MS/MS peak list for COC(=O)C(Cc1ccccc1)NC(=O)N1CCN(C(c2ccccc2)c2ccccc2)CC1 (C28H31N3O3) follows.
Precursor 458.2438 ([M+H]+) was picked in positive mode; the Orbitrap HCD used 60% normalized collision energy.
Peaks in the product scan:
167.0850 100 C13H11+
165.0695 13 C13H9+
152.0615 11
166.0771 5 C13H10+
